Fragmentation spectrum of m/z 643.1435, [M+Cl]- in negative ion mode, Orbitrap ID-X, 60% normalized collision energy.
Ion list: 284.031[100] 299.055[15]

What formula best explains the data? C28H32O15
Identify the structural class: Flavonoid glycosides
What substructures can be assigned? phenol, alcohol, methoxy, glycoside, benzene ring
Can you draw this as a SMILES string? COc1ccc(-c2cc(=O)c3c(O)cc(OC4OC(COC5OC(C)C(O)C(O)C5O)C(O)C(O)C4O)cc3o2)cc1O
Can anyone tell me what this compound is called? diosmin
Which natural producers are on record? Citrus reticulata, Citrus deliciosa and 19 more
